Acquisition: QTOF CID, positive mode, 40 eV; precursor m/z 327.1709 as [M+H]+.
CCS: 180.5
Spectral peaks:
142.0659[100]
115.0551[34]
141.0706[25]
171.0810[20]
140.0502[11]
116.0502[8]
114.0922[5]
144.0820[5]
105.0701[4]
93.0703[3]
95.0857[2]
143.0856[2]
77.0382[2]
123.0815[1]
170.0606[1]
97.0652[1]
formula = C19H22N2O3
smiles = N#Cc1cccc(C2(C(=O)NC3CC(O)C34CCOCC4)CC2)c1
